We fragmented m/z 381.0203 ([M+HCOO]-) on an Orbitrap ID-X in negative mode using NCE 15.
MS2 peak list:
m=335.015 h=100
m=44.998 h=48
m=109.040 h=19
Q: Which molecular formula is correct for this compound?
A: C13H13BrN4O2
Q: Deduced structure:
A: Cc1ccc(=O)n(CCNC(=O)c2cncc(Br)c2)n1
